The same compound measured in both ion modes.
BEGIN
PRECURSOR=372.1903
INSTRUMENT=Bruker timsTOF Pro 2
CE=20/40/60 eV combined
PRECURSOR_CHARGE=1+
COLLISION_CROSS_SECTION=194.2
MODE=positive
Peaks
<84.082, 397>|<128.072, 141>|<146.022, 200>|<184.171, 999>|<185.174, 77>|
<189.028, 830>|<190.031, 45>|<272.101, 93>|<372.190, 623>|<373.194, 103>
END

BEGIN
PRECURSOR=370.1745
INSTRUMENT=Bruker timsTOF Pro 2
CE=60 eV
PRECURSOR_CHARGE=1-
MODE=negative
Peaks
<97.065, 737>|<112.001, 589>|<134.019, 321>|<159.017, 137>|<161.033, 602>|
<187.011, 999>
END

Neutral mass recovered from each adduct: 371.1830 from 372.1903 as [M+H]+; 371.1818 from 370.1745 as [M-H]-.
formula: C18H24F3N3O2
fragments: from the [M-H]- precursor, 161.033 C6H4F3N2-; 159.017 C6H2F3N2-; 97.065 C6H9O-
smiles: O=C(Nc1cc(C(F)(F)F)ccn1)N1CCC(OCC2CCCC2)CC1
